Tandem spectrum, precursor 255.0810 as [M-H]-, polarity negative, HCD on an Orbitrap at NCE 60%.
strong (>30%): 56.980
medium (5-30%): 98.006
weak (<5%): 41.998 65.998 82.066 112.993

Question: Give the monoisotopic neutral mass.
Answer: 256.0882
Question: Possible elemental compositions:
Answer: C11H16N2O3S (+0.4 ppm), C9H18F2N2S2 (+1.3 ppm), C12H9FN6 (+3.9 ppm), C8H17FN2O4S (-4.0 ppm), C8H14F2N2O5 (+4.7 ppm); 13 CHNOPSFCl formulas within 5 ppm
Question: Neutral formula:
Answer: C11H16N2O3S
Question: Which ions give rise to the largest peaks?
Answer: 98.006 C4H4NS-; 41.998 CNO-
Question: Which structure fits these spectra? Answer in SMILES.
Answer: Cc1ncc(C(=O)NC(CC(C)C)C(=O)O)s1
